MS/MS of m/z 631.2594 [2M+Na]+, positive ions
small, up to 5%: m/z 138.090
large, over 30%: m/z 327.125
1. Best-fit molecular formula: C12H18F2N4O3
2. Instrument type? Bruker timsTOF Pro 2
3. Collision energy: stepped 20/40/60 eV
4. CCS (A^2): 253.8
